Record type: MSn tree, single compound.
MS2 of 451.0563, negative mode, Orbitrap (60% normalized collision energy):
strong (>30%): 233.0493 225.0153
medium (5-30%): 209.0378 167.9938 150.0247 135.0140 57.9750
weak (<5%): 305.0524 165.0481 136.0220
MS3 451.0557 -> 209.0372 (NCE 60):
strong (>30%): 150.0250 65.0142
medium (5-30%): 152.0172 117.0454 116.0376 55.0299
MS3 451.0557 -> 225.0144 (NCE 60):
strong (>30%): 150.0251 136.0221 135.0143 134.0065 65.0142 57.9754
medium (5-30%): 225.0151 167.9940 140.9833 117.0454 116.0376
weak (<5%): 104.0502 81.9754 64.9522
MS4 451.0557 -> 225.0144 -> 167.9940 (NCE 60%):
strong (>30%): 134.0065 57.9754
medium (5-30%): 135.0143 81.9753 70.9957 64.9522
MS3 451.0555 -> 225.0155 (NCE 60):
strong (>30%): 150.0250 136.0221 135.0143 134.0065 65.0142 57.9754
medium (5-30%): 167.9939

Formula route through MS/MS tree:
C18H19N4O4S3- -(C9H10N2O3S)-> C9H9N2OS2-
adduct	[M-H]-
formula	C18H20N4O4S3
smiles	Cn1c(SCC(=O)Nc2nc(CC(=O)OCC)cs2)nc2sc(C)c(C)c2c1=O
